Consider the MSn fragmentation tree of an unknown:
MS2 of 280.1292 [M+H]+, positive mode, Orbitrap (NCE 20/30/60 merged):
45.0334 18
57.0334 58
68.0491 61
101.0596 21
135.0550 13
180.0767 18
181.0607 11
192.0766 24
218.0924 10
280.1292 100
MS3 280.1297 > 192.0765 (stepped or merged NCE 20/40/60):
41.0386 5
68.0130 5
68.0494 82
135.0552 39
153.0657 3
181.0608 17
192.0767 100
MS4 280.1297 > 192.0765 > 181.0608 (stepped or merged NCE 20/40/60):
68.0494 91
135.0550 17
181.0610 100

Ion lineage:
C13H18N3O4+ -(C4H8O2)-> C9H10N3O2+
Formula: C13H17N3O4
SMILES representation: O=c1cc(C(=O)NCC2COCCO2)nc(C2CC2)[nH]1
